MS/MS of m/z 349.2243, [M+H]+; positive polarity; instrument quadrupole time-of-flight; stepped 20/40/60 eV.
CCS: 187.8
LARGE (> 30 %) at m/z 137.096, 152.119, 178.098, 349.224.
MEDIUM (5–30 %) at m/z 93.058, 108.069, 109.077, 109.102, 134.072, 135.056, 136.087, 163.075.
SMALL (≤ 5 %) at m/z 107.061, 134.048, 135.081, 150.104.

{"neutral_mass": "348.2161", "precursor_ion": "C18H29N4O3+", "formula": "C18H28N4O3", "rdbe": "7", "smiles": "C(=O)(Nc1ccc(C)nc1N(C)C)NC(C)C1CC(C(=O)O)C1(C)C"}
